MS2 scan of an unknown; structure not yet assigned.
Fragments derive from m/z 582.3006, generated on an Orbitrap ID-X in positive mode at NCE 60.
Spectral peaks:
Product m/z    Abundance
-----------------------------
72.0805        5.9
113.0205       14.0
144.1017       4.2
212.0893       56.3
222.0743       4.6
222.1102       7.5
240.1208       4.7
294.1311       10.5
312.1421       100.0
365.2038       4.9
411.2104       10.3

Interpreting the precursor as [M+Na]+ gives M = 582.3006 - 22.9892, i.e. 559.3114 Da.
formula_candidates=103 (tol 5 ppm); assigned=C26H45N3O10; error=+1.6 ppm; rdbe=6
Working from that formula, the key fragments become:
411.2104 C18H32N2NaO7+, loss of C8H13NO3
365.2038 C17H30N2NaO5+, loss of C9H15NO5
294.1311 C13H21NNaO5+, loss of C13H24N2O5
240.1208 C10H19NNaO4+, loss of C16H26N2O6
222.1102 C10H17NNaO3+, loss of C16H28N2O7
222.0743 C9H13NNaO4+, loss of C17H32N2O6
212.0893 C8H15NNaO4+, loss of C18H30N2O6
144.1017 C7H14NO2+, loss of C19H31N2NaO8
72.0805 C4H10N+, loss of C22H35N2NaO10; valine immonium
Substructures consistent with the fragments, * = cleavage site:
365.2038 *C(NC(=O)C(OC(=O)C(NC(=O)C(C)O)C(C)C)C(C)C)C(C)C
240.1208 *OC(=O)C(NC(=O)C(O*)C(C)C)C(C)C
144.1017 *C(NC(=O)C(C)O)C(C)C
Best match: CC(C)C(OC(=O)C(NC(=O)C(C)O)C(C)C)C(=O)NC(C(=O)OC(C)C(=O)NC(C(=O)O)C(C)C)C(C)C [C26H45N3O10]
